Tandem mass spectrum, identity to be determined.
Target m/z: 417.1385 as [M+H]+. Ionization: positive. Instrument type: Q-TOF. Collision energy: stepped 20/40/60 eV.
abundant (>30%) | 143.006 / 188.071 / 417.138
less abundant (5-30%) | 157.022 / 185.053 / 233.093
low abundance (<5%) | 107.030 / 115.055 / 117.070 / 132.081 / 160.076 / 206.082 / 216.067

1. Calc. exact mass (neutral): 416.1303
2. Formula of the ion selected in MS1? C22H23ClFN2O3+
3. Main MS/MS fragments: 233.093 C12H13N2O3+; 185.053 C10H11ClF+; 143.006 C7H5ClF+
4. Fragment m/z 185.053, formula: C10H11ClF+
5. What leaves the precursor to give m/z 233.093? C10H10ClF
6. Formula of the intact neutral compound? C22H22ClFN2O3
7. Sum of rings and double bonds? 12
8. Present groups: amide; methoxy; benzene ring; pyridine; aryl fluoride; aryl chloride
9. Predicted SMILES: COc1cccc2c(=O)c(C)c(C(=O)NC(c3ccc(Cl)cc3F)C(C)C)[nH]c12
